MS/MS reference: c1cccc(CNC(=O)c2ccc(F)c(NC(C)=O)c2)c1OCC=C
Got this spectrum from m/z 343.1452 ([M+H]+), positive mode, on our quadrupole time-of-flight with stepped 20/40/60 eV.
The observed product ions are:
77.0400;0.03  91.0553;1.00  107.0500;0.13  110.0408;0.11 [C6H5FN+]  117.0707;0.02  119.0501;0.03  119.0865;0.16  128.0627;0.02  129.0704;0.04 [C10H9+]  131.0500;0.03  132.0576;0.08  138.0362;0.05 [C7H5FNO+]  147.0811;0.71  152.0515;0.02 [C8H7FNO+]  180.0465;0.49 [C9H7FNO2+]  197.0725;0.05 [C9H10FN2O2+]
